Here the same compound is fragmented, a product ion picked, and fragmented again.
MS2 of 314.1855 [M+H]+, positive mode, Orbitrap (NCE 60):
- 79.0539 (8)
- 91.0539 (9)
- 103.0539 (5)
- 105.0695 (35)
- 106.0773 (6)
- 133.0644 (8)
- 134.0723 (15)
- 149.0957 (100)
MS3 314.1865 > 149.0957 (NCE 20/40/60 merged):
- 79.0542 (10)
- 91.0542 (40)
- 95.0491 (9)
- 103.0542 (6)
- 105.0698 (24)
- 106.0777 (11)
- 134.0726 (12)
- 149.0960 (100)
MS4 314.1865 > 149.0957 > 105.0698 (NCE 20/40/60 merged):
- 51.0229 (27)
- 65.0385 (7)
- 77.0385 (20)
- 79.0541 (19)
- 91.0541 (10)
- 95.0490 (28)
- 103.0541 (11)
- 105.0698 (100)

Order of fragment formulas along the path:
C18H24N3O2+ -(C8H11N3O)-> C10H13O+ -(C2H4O)-> C8H9+
Q: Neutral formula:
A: C18H23N3O2
Q: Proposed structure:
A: COc1c(C)cc(CN(C)C(=O)c2n[nH]c3c2CCC3)cc1C
